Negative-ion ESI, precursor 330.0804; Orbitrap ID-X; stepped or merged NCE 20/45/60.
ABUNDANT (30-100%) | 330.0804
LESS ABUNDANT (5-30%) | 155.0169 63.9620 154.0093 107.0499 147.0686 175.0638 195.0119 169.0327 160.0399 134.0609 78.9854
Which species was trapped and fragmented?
[M-H]-
Which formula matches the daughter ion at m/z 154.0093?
C7H6O2S-
Which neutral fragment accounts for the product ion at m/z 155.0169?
C10H9NO2
Neutral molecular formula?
C17H17NO4S
RDB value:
10
Which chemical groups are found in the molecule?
amide, ketone, benzene ring
Report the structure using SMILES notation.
CC(=O)Nc1ccc(C(=O)CS(=O)(=O)c2ccc(C)cc2)cc1
